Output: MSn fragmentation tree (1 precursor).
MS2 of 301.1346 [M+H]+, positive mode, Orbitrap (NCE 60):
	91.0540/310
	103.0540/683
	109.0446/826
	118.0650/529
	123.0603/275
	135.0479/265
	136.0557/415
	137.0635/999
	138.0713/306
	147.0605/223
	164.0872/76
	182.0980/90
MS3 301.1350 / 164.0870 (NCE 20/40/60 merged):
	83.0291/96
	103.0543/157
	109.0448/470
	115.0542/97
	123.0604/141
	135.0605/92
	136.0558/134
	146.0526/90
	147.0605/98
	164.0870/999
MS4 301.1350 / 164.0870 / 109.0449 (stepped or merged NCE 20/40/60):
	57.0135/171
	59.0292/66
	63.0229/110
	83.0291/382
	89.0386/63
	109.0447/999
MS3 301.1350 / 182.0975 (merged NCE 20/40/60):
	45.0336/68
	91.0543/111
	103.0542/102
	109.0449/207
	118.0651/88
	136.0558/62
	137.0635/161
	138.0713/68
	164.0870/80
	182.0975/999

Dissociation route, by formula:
C17H18FN2O2+, minus C7H7NO2 gives C10H11FN+, minus C3H5N gives C7H6F+
C17H18FN2O2+, minus C7H5NO gives C10H13FNO+
What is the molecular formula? C17H17FN2O2. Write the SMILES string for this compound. O=C(Nc1ccccc1)N1CCOC(c2ccc(F)cc2)C1.
